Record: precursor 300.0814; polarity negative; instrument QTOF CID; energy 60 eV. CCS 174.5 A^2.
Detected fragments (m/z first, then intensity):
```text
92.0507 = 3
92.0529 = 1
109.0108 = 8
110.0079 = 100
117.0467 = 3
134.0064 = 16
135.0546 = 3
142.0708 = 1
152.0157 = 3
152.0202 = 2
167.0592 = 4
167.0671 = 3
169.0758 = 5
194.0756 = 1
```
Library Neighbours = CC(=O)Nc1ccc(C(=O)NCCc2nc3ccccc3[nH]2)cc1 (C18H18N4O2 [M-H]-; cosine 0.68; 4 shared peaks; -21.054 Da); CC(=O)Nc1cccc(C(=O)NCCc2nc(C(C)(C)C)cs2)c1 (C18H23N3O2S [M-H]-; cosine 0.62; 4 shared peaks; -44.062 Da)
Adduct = [M-H]-
Candidate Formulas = C15H15N3O2S (+0.6 ppm), C10H10F3N7O (-4.0 ppm), C13H14F3N3S (+8.7 ppm); 44 CHNOPSFCl formulas within 10 ppm
Formula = C15H15N3O2S
Precursor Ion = C15H14N3O2S-
Fragments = 135.0546 C7H7N2O-; 134.0064 C7H4NS-; 110.0079 C5H4NS-; 109.0108 C6H5S-
Rdbe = 10
Groups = amide, thioether, benzene ring, pyridine
Smiles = NC(=O)c1ccc(NC(=O)C(C)Sc2ccccn2)cc1
